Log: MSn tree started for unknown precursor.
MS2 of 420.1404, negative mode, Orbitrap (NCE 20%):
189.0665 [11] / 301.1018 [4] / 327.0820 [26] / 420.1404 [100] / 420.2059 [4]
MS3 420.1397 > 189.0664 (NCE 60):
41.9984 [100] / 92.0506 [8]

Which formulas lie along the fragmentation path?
C20H23FN3O4S- -(C10H14FNO2S)-> C10H9N2O2-
Ionized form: [M-H]-
Elemental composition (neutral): C20H24FN3O4S
Any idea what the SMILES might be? CCN(CC)S(=O)(=O)c1cc(C(=O)NC(C)C(=O)Nc2ccccc2)ccc1F
